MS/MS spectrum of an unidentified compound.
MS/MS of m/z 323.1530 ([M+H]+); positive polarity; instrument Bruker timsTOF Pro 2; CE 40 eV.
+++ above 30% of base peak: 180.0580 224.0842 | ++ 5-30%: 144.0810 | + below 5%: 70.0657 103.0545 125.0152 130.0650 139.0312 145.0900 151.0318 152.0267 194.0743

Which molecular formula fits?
C17H23ClN2O2
Elucidated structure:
CC(C(=O)N1CCCC1)N1CCOC(c2ccccc2Cl)C1
